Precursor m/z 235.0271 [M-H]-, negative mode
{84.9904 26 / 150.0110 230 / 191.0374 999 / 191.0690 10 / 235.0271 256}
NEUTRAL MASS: 236.0353
FORMULA: C11H9ClN2O2
FRAGMENTS: 191.0374 C10H8ClN2-
SMILES: Cc1nn(-c2ccc(Cl)cc2)cc1C(=O)O
INSTRUMENT: Orbitrap ID-X
COLLISION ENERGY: NCE 15%
